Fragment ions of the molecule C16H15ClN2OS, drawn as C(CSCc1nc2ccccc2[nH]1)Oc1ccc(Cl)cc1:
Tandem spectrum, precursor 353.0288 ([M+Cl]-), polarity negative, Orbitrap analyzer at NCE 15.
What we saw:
<moz>317.051 189.048 126.995</moz>
<y>95 56 100</y>
